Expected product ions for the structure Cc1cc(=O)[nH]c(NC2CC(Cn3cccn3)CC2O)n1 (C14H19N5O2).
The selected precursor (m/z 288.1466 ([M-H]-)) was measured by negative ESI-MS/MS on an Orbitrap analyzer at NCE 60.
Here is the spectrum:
ms2 = [(41.9981, 100, "CNO-"), (67.0297, 53, "C3H3N2-"), (81.0452, 20, "C4H5N2-"), (124.0511, 17, "C5H6N3O-"), (109.0404, 3, "C5H5N2O-")]
